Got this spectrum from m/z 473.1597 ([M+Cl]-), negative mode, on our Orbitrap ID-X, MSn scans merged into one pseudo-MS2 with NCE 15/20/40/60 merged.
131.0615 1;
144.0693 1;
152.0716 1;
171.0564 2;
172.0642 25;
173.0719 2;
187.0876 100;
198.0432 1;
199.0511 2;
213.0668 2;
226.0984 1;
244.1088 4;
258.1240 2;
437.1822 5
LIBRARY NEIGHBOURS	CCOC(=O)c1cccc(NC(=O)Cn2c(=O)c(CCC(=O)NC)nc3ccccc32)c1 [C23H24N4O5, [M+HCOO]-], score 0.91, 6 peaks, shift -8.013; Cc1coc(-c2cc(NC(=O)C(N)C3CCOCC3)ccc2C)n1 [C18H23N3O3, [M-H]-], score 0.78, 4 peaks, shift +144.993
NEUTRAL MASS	438.1903
CANDIDATE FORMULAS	C23H26N4O5 (0.0 ppm), C14H28F2N10S2 (-1.1 ppm), C25H36Cl2S (-2.7 ppm); 85 CHNOPSFCl formulas within 5 ppm
FORMULA	C23H26N4O5
NEUTRAL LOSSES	ClH (hydrogen chloride) to 437.1822
GROUPS	amide, methoxy, benzene ring
SMILES	CCNC(=O)CCc1nc2ccccc2n(CC(=O)Nc2cc(OC)cc(OC)c2)c1=O
NAME	3-(4-{[(3,5-DIMETHOXYPHENYL)CARBAMOYL]METHYL}-3-OXO-3,4-DIHYDROQUINOXALIN-2-YL)-N-ETHYLPROPANAMIDE
